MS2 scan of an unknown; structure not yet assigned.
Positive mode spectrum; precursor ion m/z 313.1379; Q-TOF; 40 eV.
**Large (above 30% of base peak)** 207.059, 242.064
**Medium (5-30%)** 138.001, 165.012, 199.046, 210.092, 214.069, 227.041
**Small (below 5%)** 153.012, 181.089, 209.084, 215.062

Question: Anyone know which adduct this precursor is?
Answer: [M+H]+
Question: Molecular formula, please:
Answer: C18H20N2OS
Question: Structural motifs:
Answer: amide, benzene ring, pyridine, pyrrolidine
Question: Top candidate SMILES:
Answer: Cc1ccc(C)c(Sc2ncccc2C(=O)N2CCCC2)c1
